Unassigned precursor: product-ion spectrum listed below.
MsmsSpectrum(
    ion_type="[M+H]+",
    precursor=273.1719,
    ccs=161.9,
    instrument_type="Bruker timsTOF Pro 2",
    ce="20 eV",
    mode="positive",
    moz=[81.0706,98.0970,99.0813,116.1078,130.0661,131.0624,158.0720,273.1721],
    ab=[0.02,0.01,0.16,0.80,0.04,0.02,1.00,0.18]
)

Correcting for [M+H]+, the parent compound comes out at 273.1719 - 1.0073 = 272.1646 Da.
The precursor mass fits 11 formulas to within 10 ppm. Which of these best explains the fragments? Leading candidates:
C12H21FN4O2 -0.8 ppm, 49%
C13H25N2O2P -2.7 ppm, 49%
C15H20N4O +3.4 ppm, 100%
C14H25ClN2O -3.4 ppm, 49%
C8H17FN10 +9.0 ppm, 99%
Final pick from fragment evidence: C15H20N4O, at +3.4 ppm, RDBE 8.
Top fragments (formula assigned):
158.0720 C9H8N3+, loss of C6H13NO
116.1078 C6H14NO+, loss of C9H7N3
99.0813 C6H11O+, loss of C9H10N4
Matched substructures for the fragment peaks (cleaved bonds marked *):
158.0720 *Cc1c[nH]nc1-c1cccnc1
116.1078 *NCC1(C)CCCO1
99.0813 *CC1(C)CCCO1
Identified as CC1(CNCc2c[nH]nc2-c2cccnc2)CCCO1 (molecular formula C15H20N4O).
